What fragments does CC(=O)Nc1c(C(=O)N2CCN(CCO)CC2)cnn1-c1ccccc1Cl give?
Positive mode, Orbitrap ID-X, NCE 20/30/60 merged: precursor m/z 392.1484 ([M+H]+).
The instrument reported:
88.0756 3 C4H10NO+
131.1178 60 C6H15N2O+
147.0553 3
153.0214 4
165.0216 4
185.0585 2
192.0323 3 C9H7ClN3+
220.0273 100 C10H7ClN3O+
262.0374 90 C12H9ClN3O2+
392.1484 6 C18H23ClN5O3+
